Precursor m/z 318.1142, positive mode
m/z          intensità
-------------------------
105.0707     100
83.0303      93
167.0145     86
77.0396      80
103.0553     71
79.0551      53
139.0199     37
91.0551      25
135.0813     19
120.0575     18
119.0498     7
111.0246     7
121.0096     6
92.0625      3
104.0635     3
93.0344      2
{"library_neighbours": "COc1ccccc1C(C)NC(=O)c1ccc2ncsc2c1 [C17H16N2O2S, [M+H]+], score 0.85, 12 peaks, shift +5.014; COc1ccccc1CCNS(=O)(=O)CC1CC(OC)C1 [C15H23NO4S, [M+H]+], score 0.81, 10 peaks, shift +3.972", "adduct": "[M+H]+", "neutral_mass": "317.1063", "formula": "C17H16FNO4", "fragments": "167.0145 C8H4FO3+; 139.0199 C7H4FO2+; 120.0575 C8H8O+", "groups": "carboxylic acid; amide; methoxy; benzene ring; aryl fluoride", "smiles": "COc1ccccc1CCNC(=O)c1ccc(C(=O)O)cc1F", "name": "3-fluoro-4-{[2-(2-methoxyphenyl)ethyl]carbamoyl}benzoic acid", "instrument": "Bruker timsTOF Pro 2", "collision_energy": "60 eV", "ccs": "172.1"}
